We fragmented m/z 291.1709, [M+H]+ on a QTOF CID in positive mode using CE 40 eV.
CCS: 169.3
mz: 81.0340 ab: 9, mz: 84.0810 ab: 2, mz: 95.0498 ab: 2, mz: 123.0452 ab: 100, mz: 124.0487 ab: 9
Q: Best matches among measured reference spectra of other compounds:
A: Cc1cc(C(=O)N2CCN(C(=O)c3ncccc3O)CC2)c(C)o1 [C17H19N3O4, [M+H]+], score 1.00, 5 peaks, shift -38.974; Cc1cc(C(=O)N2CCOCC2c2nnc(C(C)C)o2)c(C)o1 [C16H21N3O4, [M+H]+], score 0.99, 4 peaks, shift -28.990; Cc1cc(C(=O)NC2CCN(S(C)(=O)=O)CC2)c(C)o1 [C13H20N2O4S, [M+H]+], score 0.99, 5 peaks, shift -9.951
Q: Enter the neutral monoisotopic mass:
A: 290.1630
Q: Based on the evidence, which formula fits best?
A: C16H22N2O3
Q: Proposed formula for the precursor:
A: C16H23N2O3+
Q: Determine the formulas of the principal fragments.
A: 123.0452 C7H7O2+, 81.0340 C5H5O+
Q: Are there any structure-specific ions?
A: 84.0810 = tetrahydropyridinium (piperidine type)
Q: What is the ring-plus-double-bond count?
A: 7
Q: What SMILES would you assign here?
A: C1CN(C(=O)C2CC2)CCC1NC(=O)c1cc(C)oc1C
